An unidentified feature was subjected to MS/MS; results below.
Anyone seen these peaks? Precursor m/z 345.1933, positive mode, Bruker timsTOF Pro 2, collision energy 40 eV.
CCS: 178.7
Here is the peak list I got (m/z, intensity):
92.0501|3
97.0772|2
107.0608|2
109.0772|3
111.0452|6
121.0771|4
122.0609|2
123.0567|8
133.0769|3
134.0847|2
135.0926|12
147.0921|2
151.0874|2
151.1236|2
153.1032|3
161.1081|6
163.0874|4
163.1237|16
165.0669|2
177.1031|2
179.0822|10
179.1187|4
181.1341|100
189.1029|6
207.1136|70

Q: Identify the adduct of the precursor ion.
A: [M+H]+
Q: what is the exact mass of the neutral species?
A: 344.1848
Q: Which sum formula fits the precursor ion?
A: C18H25N4O3+
Q: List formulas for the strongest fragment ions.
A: 207.1136 C11H15N2O2+, 181.1341 C10H17N2O+, 163.1237 C10H15N2+
Q: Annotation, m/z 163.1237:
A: C10H15N2+
Q: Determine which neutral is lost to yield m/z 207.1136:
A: C7H10N2O
Q: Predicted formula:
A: C18H24N4O3
Q: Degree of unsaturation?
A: 9
Q: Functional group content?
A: amide; methoxy; pyridine; imidazole
Q: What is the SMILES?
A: CCn1ccnc1C1OCCCC1C(=O)NCc1ccncc1OC
Q: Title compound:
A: rac-(2R,3R)-2-(1-ethyl-1H-imidazol-2-yl)-N-[(3-methoxypyridin-4-yl)methyl]oxane-3-carboxamide
